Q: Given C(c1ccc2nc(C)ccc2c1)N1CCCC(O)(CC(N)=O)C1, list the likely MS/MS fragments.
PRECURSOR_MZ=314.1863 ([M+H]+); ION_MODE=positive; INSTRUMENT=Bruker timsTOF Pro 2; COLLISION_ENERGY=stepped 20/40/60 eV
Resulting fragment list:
Intense [over 30%]: [156.081]
Moderate [5 to 30%]: [141.058, 154.066, 296.176, 314.187]
Faint [up to 5%]: [115.055, 127.055, 128.062, 129.070, 130.067, 155.073, 158.095]
CCS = 178.5
